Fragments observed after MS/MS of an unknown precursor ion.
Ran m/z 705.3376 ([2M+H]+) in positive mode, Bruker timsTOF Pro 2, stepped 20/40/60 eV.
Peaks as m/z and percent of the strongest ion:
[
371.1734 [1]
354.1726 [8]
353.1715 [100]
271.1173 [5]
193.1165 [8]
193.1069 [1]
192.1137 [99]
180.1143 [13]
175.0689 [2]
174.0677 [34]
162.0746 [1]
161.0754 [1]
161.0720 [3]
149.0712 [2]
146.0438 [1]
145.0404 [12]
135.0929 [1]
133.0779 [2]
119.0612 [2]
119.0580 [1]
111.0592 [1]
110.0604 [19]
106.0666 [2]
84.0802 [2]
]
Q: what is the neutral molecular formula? C18H20N6O2
Please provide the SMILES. CN1C(=O)CC(CNC(=O)c2ccc3[nH]cnc3c2)C1c1cnn(C)c1
